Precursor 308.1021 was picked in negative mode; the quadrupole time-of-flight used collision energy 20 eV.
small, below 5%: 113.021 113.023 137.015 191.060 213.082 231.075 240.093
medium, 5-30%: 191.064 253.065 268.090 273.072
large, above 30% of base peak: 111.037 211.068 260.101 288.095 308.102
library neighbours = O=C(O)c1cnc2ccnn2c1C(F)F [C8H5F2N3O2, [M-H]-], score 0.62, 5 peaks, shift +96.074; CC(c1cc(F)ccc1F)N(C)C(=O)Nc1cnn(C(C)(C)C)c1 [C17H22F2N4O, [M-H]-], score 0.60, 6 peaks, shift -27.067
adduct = [M-H]-
candidate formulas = C15H14F3N3O (+1.6 ppm), C13H19N5S2 (+3.8 ppm), C12H21ClFN3OS (+5.1 ppm), C15H17F2N3S (-5.7 ppm), C11H21Cl2N5O (-9.5 ppm); 40 CHNOPSFCl formulas within 10 ppm
formula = C15H14F3N3O
fragments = 288.095 C15H12F2N3O-; 273.072 C14H9F2N3O-; 268.090 C15H11FN3O-; 253.065 C14H8FN3O-; 191.064 C10H8FN2O-; 113.021 C6H3F2-
neutral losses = FH (hydrogen fluoride) to 288.095
smiles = c1cc(F)cc(C(C)N(C)C(=O)Nc2ccncc2F)c1F
